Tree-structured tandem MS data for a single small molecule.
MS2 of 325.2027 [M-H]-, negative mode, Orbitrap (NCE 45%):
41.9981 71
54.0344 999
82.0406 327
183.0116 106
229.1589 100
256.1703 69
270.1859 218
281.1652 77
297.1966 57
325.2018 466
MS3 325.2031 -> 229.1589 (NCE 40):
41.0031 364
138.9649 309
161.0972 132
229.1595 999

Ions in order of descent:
C19H25N4O- -(C3H4N4)-> C16H21O-
formula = C19H26N4O
smiles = c12cc(C(=O)NCc3cnnn3C)ccc1C(C)(C)CCC2(C)C
